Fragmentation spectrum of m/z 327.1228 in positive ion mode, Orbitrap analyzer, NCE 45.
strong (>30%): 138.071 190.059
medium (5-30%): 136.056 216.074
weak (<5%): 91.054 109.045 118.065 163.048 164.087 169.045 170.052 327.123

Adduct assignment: [M+H]+. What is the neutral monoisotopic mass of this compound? 326.1155. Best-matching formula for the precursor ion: C15H15F4N4+. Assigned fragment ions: 216.074 C9H9F3N3+, 190.059 C7H7F3N3+, 138.071 C8H9FN+, 136.056 C8H7FN+. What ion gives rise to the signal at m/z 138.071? C8H9FN+. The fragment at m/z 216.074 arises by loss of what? C6H6FN. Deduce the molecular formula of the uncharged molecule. C15H14F4N4. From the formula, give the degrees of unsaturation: 9. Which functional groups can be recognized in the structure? aniline nitrogen, benzene ring, piperazine, pyrimidine, trifluoromethyl, aryl fluoride. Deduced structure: Fc1ccc(N2CCN(c3nccc(C(F)(F)F)n3)CC2)cc1.
